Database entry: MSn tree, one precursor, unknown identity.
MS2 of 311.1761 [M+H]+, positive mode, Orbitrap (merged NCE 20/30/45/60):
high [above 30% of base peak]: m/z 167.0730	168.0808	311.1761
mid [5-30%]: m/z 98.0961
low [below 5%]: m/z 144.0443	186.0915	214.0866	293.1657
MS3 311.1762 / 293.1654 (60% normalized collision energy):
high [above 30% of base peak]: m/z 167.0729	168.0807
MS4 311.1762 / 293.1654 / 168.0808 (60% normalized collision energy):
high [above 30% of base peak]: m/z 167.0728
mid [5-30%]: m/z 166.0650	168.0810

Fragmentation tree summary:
C19H23N2O2+, minus H2O gives C19H21N2O+, minus C7H11NO gives C12H10N+
Q: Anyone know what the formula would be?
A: C19H22N2O2
Q: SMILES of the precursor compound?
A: CC1CCC(O)CN1C(=O)c1nc2ccccc2cc1C1CC1
